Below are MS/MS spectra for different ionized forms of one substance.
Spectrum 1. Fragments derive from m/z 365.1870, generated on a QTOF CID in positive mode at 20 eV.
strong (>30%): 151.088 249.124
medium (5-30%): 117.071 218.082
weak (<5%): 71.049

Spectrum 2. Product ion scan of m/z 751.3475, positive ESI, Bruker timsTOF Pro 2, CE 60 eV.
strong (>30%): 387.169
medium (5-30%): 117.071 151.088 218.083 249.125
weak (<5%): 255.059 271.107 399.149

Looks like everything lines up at 364.1797 from 365.1870 as [M+H]+, 364.1791 from 751.3475 as [2M+Na]+ neutral.
FORMULA	C22H24N2O3
FRAGMENTS	from the [2M+Na]+ precursor, 387.169 C22H24N2NaO3+, 271.107 C15H15N2O3+, 218.083 C12H12NO3+, 151.088 C8H11N2O+, 117.071 C9H9+
SMILES	CN(C(=O)c1cccc(NC(=O)C2CCCO2)c1)C1CCc2ccccc21
